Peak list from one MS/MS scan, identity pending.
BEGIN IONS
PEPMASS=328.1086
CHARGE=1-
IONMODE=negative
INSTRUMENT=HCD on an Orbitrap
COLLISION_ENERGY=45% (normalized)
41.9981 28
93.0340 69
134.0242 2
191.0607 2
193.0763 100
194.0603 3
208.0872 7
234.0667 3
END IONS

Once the [M-H]- adduct is accounted for, M = 328.1086 + 1.0073 = 329.1159 Da.
The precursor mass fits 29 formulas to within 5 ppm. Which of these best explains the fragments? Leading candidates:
C10H13F2N9O2 -0.5 ppm, 100%
C12H16F5N3O2 -1.2 ppm, 99%
C20H15N3O2 -1.7 ppm, 100%
C11H17FN7O2P -2.0 ppm, 100%
C13H12FN9O +3.0 ppm, 99%
Candidate C20H15N3O2 preferred (-1.7 ppm, RDBE 15); candidates such as C10H13F2N9O2 achieve the same coverage only with more heteroatom kinds.
Explaining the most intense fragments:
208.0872 C13H10N3-, loss of C7H4O2
193.0763 C13H9N2-, loss of C7H5NO2
93.0340 C6H5O-, loss of C14H9N3O
41.9981 CNO-, loss of C19H14N2O; cyanate
Fragment-to-structure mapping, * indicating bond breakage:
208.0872 *NNc1c2ccccc2nc2ccccc12
193.0763 *Nc1c2ccccc2nc2ccccc12
93.0340 *c1ccc(O)cc1
Identified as O=C(NNc1c2ccccc2nc2ccccc12)c1ccc(O)cc1 (molecular formula C20H15N3O2).
